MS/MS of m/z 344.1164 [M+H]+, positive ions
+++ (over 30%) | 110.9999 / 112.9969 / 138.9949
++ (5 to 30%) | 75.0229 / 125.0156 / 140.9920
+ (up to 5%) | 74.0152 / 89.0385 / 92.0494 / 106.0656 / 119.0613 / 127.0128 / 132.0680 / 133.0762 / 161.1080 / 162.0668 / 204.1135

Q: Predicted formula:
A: C18H18ClN3O2
Q: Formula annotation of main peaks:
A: 138.9949 C7H4ClO+; 125.0156 C7H6Cl+; 110.9999 C6H4Cl+; 75.0229 C6H3+; 74.0152 C6H2+
Q: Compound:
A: 3-(4-chlorobenzamido)-4-(pyrrolidin-1-yl)benzamide
Q: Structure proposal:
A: NC(=O)c1ccc(N2CCCC2)c(NC(=O)c2ccc(Cl)cc2)c1
Q: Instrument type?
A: Bruker timsTOF Pro 2
Q: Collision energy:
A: 60 eV
Q: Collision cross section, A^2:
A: 185.1
